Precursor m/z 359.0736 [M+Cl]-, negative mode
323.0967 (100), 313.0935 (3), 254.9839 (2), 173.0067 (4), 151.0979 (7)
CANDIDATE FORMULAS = C11H21ClF4N2S (-2.5 ppm), C12H19F2N2O4P (-2.6 ppm), C14H17FN4O2S (-4.4 ppm); 31 CHNOPSFCl formulas within 5 ppm
FORMULA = C14H17FN4O2S
FRAGMENTS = 323.0967 C14H16FN4O2S-, 151.0979 C7H11N4-
GROUPS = sulfonamide, benzene ring, pyrrolidine, aryl fluoride
SMILES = Cc1nc(C2CCCN2S(=O)(=O)Cc2cccc(F)c2)n[nH]1
NAME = 3-{1-[(3-FLUOROPHENYL)METHANESULFONYL]PYRROLIDIN-2-YL}-5-METHYL-4H-1,2,4-TRIAZOLE
INSTRUMENT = Orbitrap ID-X
COLLISION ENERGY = NCE 15%
